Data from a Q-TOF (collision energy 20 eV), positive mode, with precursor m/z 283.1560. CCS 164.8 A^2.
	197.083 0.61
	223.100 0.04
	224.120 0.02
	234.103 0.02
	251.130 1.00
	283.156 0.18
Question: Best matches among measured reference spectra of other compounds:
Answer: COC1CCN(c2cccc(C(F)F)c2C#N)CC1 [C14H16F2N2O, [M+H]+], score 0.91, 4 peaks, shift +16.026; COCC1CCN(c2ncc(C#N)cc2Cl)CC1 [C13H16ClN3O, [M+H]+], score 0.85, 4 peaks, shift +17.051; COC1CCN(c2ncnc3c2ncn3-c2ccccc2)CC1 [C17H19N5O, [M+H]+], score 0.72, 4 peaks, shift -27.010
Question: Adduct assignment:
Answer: [M+H]+
Question: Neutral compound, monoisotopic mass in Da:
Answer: 282.1481
Question: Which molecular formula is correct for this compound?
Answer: C16H18N4O
Question: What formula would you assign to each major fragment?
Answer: 251.130 C15H15N4+; 197.083 C11H9N4+
Question: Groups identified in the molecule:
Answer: methoxy, aniline nitrogen, nitrile, benzene ring, piperidine, pyrazole
Question: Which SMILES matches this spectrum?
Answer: COC1CCN(c2cccc(-n3cccn3)c2C#N)CC1
